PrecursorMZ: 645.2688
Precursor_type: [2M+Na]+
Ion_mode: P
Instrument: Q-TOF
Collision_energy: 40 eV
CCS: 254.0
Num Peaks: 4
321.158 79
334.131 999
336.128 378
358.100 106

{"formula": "C15H22ClN3O2"}
